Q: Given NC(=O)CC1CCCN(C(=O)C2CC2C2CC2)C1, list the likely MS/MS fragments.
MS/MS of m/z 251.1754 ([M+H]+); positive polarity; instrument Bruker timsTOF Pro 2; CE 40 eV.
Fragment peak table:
Large, 30-100%: 79.0548 [C6H7+]	81.0705 [C6H9+]	126.0923 [C7H12NO+]
Medium, 5-30%: 77.0394 [C6H5+]	108.0816 [C7H10N+]	109.0654 [C7H9O+]	125.1084 [C7H13N2+]	143.1187 [C7H15N2O+]
CCS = 159.0
